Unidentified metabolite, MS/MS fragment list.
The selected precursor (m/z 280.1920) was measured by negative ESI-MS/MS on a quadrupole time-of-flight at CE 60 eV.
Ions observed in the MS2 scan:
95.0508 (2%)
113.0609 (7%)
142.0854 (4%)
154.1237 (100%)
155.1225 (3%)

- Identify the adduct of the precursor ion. [M-H]-
- What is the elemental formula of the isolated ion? C16H26NO3-
- Deduce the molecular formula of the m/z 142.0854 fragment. C7H12NO2-
- From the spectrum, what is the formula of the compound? C16H27NO3
- Calculate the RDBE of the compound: 4
- Which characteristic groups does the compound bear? carboxylic acid; amide; long alkyl chain
- What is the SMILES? O=C(O)C(CNC(=O)C1CCCCCCC1)CC1CC1
